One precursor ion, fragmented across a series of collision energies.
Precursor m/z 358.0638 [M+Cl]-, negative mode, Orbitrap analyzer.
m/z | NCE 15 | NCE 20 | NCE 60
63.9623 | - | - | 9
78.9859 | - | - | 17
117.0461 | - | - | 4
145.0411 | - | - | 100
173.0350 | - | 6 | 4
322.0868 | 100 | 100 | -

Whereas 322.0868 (C14H16N3O4S-) is the most intense fragment under gentle conditions, 145.0411 (C8H5N2O-) prevails under harsh ones.
Neutral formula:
C14H17N3O4S
Assigned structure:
CS(=O)(=O)C1CCN(C(=O)Cn2c(=O)[nH]c3ccccc32)C1
